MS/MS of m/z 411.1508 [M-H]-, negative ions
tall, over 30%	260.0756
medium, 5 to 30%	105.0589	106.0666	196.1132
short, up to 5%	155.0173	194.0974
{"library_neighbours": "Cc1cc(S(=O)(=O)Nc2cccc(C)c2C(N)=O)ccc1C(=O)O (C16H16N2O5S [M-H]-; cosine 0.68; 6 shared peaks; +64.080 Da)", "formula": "C21H24N4O3S", "fragments": "260.0756 C14H14NO2S-; 106.0666 C7H8N-; 105.0589 C7H7N-", "groups": "amide, aniline nitrogen, sulfonamide, benzene ring, pyrazole", "smiles": "Cc1ccc(N(CCC(=O)Nc2cnn(C)c2)S(=O)(=O)c2ccc(C)cc2)cc1", "instrument": "Bruker timsTOF Pro 2", "collision_energy": "20/40/60 eV combined", "ccs": "194.3"}
